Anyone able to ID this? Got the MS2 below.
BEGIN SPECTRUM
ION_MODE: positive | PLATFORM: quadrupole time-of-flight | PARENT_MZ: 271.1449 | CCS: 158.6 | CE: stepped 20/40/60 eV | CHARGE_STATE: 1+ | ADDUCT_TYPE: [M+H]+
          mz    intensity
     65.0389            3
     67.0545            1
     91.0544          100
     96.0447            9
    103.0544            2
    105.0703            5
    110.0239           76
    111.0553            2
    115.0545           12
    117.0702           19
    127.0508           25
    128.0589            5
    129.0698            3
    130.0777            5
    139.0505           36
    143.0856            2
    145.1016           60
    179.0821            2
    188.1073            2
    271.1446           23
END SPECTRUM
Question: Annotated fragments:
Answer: 145.1016 C11H13+; 110.0239 C5H4NO2+; 91.0544 C7H7+
Question: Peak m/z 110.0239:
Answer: C5H4NO2+
Question: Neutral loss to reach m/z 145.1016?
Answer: C5H6N2O2
Question: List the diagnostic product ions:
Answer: 91.0544 = benzyl/tropylium
Question: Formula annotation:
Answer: C16H18N2O2
Question: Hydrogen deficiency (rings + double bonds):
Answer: 9
Question: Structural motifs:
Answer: amide; benzene ring; pyrrolidine
Question: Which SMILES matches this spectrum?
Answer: Cc1cc(C(=O)N2CCCC2Cc2ccccc2)no1
Question: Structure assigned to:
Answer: 3-(2-benzylpyrrolidine-1-carbonyl)-5-methyl-1,2-oxazole
